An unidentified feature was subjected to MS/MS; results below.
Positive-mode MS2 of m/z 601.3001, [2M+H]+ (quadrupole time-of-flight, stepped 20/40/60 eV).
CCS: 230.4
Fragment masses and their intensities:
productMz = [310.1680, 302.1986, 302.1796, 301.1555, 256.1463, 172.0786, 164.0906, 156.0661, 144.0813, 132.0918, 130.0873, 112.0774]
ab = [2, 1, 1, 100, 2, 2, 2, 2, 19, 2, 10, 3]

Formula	C17H20N2O3
Smiles	Cc1cccc2c(CC(=O)N3CCCC(C(=O)O)C3)c[nH]c12
